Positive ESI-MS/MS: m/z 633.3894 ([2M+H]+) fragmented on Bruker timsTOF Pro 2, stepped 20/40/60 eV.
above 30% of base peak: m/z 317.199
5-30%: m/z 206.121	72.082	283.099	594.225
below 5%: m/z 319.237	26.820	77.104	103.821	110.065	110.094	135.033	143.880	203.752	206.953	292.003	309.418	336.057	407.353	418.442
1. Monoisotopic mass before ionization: 316.1899
2. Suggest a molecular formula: C17H24N4O2
3. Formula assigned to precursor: C34H49N8O4+
4. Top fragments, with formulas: 317.199 C17H25N4O2+; 72.082 C4H10N+
5. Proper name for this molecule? [(2,3-dihydro-1,4-benzodioxin-2-yl)methyl](ethyl)[(4-ethyl-5-methyl-4H-1,2,4-triazol-3-yl)methyl]amine
6. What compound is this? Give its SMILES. CCN(Cc1nnc(C)n1CC)CC1COc2ccccc2O1
